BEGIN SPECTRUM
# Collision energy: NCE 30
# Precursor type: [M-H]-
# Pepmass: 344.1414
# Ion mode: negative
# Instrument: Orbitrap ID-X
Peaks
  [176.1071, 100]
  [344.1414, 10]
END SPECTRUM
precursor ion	C20H23ClNO2-
formula	C20H24ClNO2
groups	amide; alcohol; benzene ring; aryl chloride
smiles	CC(C)(C)c1ccc(C(=O)NCCC(O)c2cccc(Cl)c2)cc1
